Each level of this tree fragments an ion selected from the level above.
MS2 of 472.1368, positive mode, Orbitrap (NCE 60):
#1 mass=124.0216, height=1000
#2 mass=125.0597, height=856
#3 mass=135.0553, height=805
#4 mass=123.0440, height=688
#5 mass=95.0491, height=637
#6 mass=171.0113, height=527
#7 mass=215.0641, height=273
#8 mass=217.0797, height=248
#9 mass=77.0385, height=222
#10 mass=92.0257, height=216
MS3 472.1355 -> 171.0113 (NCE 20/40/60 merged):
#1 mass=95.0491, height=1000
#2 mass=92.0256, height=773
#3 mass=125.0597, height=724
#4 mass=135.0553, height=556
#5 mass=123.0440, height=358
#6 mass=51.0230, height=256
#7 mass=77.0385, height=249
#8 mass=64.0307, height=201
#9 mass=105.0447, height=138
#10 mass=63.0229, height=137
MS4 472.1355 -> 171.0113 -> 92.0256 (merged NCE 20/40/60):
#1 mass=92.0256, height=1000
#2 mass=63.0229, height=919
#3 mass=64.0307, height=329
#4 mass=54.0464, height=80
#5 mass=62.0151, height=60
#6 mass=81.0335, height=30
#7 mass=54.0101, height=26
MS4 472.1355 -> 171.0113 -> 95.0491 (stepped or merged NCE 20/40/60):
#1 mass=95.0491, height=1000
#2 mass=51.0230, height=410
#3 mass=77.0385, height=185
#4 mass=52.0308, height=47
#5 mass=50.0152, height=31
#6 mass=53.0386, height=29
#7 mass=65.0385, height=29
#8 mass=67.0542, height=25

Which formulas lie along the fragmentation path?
C23H26N3O4S2+ -(C16H19N3OS)-> C7H7O3S+ -(CH3O2S)-> C6H4O+
C23H26N3O4S2+ -(C16H19N3OS)-> C7H7O3S+ -(CO2S)-> C6H7O+
1. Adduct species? [M+H]+
2. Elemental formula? C23H25N3O4S2
3. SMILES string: COc1ccc(S(=O)(=O)NCCCC(=O)Nc2ccc(Sc3ccc(N)cc3)cc2)cc1
4. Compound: BI-6C9
